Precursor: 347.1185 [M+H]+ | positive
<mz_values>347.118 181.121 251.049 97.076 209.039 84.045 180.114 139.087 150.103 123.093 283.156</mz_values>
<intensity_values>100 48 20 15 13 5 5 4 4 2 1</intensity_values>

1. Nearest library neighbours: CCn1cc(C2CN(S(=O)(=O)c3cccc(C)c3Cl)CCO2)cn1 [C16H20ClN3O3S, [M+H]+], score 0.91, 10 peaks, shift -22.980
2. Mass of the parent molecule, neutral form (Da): 346.1100
3. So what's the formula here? C16H18N4O3S
4. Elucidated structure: C1CN(S(=O)(=O)c2ccccc2C#N)CC(c2cnn(CC)c2)O1
5. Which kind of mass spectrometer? Bruker timsTOF Pro 2
6. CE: 20 eV
7. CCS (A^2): 176.8
